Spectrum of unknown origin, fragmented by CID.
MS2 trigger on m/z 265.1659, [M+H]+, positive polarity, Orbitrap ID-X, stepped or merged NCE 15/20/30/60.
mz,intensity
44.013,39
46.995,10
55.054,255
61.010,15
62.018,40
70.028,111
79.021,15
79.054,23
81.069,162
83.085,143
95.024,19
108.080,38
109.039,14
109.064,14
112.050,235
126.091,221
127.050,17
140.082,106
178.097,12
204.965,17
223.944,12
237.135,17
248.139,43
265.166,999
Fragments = 248.139 C13H18N3O2+; 140.082 C6H10N3O+; 126.091 C7H12NO+; 112.050 C4H6N3O+; 83.085 C6H11+; 81.069 C6H9+; 70.028 C3H4NO+; 55.054 C4H7+
Formula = C13H20N4O2
Smiles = CCOc1ccnc(NC2CCC(C(N)=O)CC2)n1
